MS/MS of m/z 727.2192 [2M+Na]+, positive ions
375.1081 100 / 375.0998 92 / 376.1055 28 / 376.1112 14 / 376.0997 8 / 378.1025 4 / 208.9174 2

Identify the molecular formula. C16H15F3N4O2
Instrument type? Bruker timsTOF Pro 2
CE: 20 eV
Collision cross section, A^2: 249.5
